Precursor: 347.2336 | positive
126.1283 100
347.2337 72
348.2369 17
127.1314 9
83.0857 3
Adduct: [M+H]+
Candidate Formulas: C20H30N2O3 (+2.0 ppm), C20H30F4 (-5.9 ppm), C17H34N2O3S (-7.8 ppm), C16H26N8O (+9.7 ppm); 20 CHNOPSFCl formulas within 10 ppm
Formula: C20H30N2O3
Smiles: CC1CCCCN1CCOc1ccccc1C(=O)NCC1CCOC1
Instrument: Bruker timsTOF Pro 2
Collision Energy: stepped 20/40/60 eV
Ccs: 183.1
